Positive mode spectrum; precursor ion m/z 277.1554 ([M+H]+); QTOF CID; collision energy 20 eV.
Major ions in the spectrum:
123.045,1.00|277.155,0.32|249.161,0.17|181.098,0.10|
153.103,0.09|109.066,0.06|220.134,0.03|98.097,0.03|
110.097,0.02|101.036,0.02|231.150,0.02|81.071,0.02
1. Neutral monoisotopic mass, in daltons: 276.1474
2. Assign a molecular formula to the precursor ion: C15H21N2O3+
3. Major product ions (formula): 249.161 C14H21N2O2+, 181.098 C9H13N2O2+, 153.103 C8H13N2O+, 123.045 C7H7O2+, 109.066 C7H9O+
4. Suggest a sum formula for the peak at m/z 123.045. C7H7O2+
5. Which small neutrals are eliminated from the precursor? CO (carbon monoxide) to 249.161
6. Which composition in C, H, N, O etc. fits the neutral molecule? C15H20N2O3
7. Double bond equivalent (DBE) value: 7
8. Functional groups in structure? amide; lactam; piperazine; furan
9. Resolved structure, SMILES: Cc1cc(C)c(C(=O)N2CC(=O)NC3CCCCC32)o1
